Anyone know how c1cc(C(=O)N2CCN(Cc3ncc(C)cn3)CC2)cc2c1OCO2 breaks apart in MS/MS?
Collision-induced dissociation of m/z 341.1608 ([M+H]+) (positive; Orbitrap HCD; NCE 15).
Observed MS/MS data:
149.0230 142 C8H5O3+
150.1021 25 C8H12N3+
192.0651 27 C10H10NO3+
341.1606 999 C18H21N4O3+
